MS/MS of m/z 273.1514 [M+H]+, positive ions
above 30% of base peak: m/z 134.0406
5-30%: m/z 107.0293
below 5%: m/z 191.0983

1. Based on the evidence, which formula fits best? C15H17FN4
2. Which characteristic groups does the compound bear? secondary amine, nitrile, benzene ring, pyrazole, aryl fluoride
3. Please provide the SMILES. Cc1cnn(CC(C)NCc2cc(C#N)ccc2F)c1
4. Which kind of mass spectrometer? Bruker timsTOF Pro 2
5. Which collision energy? 40 eV
6. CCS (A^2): 165.8
